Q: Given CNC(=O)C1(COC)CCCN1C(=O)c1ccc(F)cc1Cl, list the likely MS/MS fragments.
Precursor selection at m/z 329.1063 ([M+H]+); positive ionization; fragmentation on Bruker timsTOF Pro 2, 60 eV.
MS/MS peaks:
156.987 1.00; 128.991 0.61; 108.984 0.08
